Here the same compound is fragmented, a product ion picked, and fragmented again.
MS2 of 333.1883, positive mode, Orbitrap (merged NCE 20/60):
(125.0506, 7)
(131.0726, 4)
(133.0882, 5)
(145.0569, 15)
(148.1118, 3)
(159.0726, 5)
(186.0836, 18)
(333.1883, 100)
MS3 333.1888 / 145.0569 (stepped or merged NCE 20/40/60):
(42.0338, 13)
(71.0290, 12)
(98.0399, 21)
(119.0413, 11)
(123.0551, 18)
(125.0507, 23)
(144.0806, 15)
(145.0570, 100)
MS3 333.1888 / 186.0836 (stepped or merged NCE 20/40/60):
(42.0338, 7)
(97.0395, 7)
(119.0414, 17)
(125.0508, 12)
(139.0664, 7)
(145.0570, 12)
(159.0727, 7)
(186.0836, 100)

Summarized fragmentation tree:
C18H23F2N4+, minus C12H16N2 gives C6H7F2N2+
C18H23F2N4+, minus C10H13N gives C8H10F2N3+
Question: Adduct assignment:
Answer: [M+H]+
Question: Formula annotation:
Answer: C18H22F2N4
Question: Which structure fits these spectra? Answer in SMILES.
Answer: Cc1nc(C(F)F)cc(N2CCN(c3cccc(C)c3C)CC2)n1
